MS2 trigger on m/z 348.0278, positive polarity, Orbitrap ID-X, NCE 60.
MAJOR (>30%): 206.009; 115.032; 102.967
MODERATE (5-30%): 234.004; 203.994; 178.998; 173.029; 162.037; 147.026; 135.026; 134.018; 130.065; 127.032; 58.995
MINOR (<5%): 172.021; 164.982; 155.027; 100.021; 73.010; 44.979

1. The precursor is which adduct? [M+H]+
2. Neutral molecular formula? C15H13N3OS3
3. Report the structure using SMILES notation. Cc1csc(NC(=O)CSc2nc(-c3ccccc3)cs2)n1
